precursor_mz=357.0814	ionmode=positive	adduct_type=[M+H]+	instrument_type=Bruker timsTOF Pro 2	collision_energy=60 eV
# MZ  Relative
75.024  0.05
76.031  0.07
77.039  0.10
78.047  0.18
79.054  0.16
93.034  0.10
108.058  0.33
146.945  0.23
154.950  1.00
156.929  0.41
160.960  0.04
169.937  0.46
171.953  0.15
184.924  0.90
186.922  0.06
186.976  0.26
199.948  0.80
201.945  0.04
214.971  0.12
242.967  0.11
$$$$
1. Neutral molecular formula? C15H21BrN2O3
2. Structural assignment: COc1cc(C(=O)N2CCC(N)CC2C)cc(OC)c1Br
3. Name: 1-(4-bromo-3,5-dimethoxybenzoyl)-2-methylpiperidin-4-amine
